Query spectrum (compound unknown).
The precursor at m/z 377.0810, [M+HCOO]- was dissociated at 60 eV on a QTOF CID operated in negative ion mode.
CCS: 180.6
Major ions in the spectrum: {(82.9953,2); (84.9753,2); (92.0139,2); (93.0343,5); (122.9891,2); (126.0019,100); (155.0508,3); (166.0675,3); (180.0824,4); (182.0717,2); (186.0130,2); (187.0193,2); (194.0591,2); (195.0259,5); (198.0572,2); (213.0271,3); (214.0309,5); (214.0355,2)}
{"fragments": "126.0019 C5H4NOS-; 93.0343 C6H5O-", "formula": "C16H16N2O4S", "rdbe": "10", "name": "5-[5-(hydroxymethyl)-2,3,4,5-tetrahydro-1,4-benzoxazepine-4-carbonyl]thiophene-2-carboxamide", "smiles": "NC(=O)c1ccc(C(=O)N2CCOc3ccccc3C2CO)s1"}
